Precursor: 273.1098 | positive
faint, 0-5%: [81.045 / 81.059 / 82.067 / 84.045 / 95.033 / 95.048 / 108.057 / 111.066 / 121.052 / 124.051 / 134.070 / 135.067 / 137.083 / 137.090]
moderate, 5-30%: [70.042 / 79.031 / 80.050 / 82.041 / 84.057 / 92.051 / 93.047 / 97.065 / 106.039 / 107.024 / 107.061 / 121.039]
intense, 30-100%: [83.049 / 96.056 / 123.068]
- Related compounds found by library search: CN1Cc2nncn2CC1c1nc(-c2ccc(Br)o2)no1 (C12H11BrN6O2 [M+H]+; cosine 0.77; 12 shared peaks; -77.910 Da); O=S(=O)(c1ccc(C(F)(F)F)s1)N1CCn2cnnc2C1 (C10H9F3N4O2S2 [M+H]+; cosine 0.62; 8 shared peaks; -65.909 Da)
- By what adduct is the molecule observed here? [M+H]+
- Mass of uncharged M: 272.1022
- Molecular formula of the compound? C12H12N6O2
- What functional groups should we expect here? tertiary amine; furan
- Suggested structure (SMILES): CN1Cc2nncn2CC1c1nc(-c2ccco2)no1
- MS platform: Bruker timsTOF Pro 2
- Energy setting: 60 eV
- CCS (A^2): 160.7
